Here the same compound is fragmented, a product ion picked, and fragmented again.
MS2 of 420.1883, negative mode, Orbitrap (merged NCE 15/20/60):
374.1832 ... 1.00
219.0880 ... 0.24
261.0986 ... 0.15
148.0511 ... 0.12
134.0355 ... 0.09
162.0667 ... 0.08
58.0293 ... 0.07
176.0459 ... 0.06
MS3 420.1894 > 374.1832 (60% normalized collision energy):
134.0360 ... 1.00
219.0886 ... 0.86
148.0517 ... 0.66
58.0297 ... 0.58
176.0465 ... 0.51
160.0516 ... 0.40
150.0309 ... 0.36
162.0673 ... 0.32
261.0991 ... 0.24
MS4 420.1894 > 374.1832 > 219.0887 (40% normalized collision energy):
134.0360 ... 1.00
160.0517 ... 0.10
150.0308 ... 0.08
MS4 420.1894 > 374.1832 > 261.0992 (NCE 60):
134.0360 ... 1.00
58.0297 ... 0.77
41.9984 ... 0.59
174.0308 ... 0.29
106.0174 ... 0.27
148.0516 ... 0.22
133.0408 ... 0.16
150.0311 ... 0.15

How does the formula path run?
C19H26N5O6- -(CH2O2)-> C18H24N5O4- -(C8H13NO2)-> C10H11N4O2-
C19H26N5O6- -(CH2O2)-> C18H24N5O4- -(C6H11NO)-> C12H13N4O3-
1. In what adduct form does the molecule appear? [M+HCOO]-
2. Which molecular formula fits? C18H25N5O4
3. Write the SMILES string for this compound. COc1ccc(NC(=O)C2CCNC(=O)C2)c(N2CCN(C(C)=O)CC2)n1
4. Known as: N-[2-(4-acetylpiperazin-1-yl)-6-methoxypyridin-3-yl]-2-oxopiperidine-4-carboxamide
